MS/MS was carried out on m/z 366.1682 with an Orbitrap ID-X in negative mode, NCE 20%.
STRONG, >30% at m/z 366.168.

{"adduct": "[M-H]-", "neutral_mass": "367.1757", "formula": "C18H21N7O2"}
